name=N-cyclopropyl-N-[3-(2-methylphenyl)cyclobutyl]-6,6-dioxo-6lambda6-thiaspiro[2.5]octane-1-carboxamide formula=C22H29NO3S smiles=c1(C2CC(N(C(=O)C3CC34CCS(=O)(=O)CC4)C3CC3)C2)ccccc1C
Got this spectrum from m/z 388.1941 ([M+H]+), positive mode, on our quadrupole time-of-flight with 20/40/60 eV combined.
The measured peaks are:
91.0555 = 16 <C7H7+>;
93.0710 = 23 <C7H9+>;
105.0707 = 18 <C8H9+>;
117.0708 = 12 <C9H9+>;
130.0785 = 18 <C10H10+>;
145.1022 = 82 <C11H13+>;
202.1600 = 100 <C14H20N+>;
388.1952 = 43 <C22H30NO3S+>
CCS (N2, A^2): 196.9
